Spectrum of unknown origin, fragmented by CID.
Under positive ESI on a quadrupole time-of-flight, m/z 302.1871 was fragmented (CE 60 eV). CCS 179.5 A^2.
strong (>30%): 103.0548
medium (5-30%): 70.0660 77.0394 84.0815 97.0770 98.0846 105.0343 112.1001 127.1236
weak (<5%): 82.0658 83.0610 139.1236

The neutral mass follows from [M+H]+ as 302.1871 - 1.0073 = 301.1798 Da.
Within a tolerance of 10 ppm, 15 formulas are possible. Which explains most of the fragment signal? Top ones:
C10H23N9S +0.4 ppm, 74%
C17H23N3O2 +2.6 ppm, 82%
C12H24ClN7 +5.5 ppm, 39%
C10H20FN9O +7.8 ppm, 82%
C12H21F2N7 -9.4 ppm, 74%
Candidate C17H23N3O2 preferred (+2.6 ppm, RDBE 8); candidates such as C10H20FN9O achieve the same coverage only with more heteroatom kinds.
Interpreting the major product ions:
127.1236 C7H15N2+, loss of C10H9NO2
112.1001 C6H12N2+, loss of C11H12NO2
98.0846 C5H10N2+, loss of C12H14NO2
97.0770 C5H9N2+, loss of C12H15NO2
84.0815 C5H10N+, loss of C12H14N2O2
77.0394 C6H5+, loss of C11H19N3O2; phenyl
70.0660 C4H8N+, loss of C13H16N2O2
Substructures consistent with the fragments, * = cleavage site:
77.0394 *c1ccccc1
This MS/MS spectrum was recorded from OCCCN1CCN(Cc2nc(-c3ccccc3)co2)CC1, which has the formula C17H23N3O2.
